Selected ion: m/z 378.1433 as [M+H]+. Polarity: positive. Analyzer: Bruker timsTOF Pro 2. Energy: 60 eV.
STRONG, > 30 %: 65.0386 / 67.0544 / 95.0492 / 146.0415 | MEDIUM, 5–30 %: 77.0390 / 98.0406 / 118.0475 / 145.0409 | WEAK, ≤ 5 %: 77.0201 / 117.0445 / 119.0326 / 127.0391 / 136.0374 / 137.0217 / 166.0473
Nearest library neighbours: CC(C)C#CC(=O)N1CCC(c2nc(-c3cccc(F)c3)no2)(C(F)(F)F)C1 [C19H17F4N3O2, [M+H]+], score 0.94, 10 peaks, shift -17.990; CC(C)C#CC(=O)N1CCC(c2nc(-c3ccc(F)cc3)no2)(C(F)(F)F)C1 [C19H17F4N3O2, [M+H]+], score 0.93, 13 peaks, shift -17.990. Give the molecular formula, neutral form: C19H18F3N3O2. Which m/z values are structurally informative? 77.0390 = phenyl. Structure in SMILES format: CC(C)C#CC(=O)N1CCC(c2nc(-c3ccccc3)no2)(C(F)(F)F)C1.
